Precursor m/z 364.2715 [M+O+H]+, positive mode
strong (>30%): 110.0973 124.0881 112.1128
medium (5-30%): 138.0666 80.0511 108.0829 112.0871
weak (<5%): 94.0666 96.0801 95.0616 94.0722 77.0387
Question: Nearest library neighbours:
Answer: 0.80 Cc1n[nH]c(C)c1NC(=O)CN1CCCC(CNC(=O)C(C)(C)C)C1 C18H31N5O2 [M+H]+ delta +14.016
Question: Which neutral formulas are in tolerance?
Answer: C19H33N5O (+2.3 ppm), C18H38ClN3O (-3.0 ppm), C16H37N5OS (-7.4 ppm); 7 CHNOPSFCl formulas within 10 ppm
Question: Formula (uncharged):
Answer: C19H33N5O
Question: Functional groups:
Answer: amide; tertiary amine; piperidine; pyrazole
Question: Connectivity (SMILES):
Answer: Cc1cc(NC(=O)CN2CCCC(CN3CCCCCC3)C2)n(C)n1
Question: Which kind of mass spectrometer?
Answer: Bruker timsTOF Pro 2
Question: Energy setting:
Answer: 60 eV
Question: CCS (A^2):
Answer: 195.2
